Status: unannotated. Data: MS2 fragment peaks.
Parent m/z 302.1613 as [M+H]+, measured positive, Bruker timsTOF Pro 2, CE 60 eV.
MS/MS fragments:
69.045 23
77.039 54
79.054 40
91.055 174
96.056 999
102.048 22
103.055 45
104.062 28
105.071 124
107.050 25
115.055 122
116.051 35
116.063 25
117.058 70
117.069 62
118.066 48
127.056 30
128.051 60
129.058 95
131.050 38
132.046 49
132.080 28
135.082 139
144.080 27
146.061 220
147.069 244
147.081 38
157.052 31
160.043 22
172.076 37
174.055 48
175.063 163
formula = C15H19N5O2
smiles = COc1cccc2c1CCN(C(=O)NCc1ncnn1C)C2
